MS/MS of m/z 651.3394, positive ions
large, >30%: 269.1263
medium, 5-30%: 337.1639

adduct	[2M+Na]+
formula	C17H22N4O2
smiles	CC(C)CC(=O)Nc1ccc(NC(=O)CCn2cccn2)cc1
instrument	Bruker timsTOF Pro 2
collision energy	60 eV
ccs	245.2
